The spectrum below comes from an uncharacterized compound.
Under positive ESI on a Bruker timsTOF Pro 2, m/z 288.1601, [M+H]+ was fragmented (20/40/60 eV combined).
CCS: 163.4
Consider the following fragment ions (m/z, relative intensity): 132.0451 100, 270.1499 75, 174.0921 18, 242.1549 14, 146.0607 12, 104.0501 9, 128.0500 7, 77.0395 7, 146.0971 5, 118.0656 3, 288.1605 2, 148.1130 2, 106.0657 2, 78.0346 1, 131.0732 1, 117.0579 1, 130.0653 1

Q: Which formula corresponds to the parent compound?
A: C17H21NO3
Q: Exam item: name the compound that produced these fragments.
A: 1-[2-oxo-2-(2,3,4,5-tetrahydro-1H-1-benzazepin-1-yl)ethyl]cyclobutane-1-carboxylic acid
Q: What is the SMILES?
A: O=C(CC1(C(=O)O)CCC1)N1CCCCc2ccccc21
